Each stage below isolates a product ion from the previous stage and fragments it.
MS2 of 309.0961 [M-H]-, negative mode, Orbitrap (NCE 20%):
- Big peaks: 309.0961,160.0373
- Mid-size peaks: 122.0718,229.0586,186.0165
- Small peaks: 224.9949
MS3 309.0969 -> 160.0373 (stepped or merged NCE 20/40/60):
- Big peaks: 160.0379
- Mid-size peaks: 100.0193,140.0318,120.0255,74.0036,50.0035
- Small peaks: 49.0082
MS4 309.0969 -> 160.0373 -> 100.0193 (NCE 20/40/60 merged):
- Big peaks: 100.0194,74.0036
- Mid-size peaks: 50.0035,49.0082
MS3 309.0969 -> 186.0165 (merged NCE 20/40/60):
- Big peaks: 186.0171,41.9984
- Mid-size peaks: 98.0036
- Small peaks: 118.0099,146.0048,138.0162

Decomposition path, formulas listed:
C14H12F3N4O- -(C7H7N3O)-> C7H5F3N- -(F3H3)-> C7H2N-
Which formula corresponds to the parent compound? C14H13F3N4O
What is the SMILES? O=C(Nc1ccccc1C(F)(F)F)N1CCn2cncc2C1
